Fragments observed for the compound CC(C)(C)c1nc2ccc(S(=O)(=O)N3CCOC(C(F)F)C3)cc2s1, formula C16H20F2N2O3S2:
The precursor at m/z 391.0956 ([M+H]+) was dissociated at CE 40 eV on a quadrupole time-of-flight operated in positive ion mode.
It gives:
large [>30%]: 191.0768 [C11H13NS+] / 391.0962 [C16H21F2N2O3S2+]
medium [5-30%]: 176.0534 [C10H10NS+] / 208.0790 / 335.0335 [C12H13F2N2O3S2+] / 376.0729 [C15H18F2N2O3S2+]
small [<5%]: 135.0142 [C7H5NS+] / 177.0608 [C10H11NS+] / 207.0720 / 256.0466 [C11H14NO2S2+] / 361.0493 [C14H15F2N2O3S2+] / 375.0657 [C15H17F2N2O3S2+]
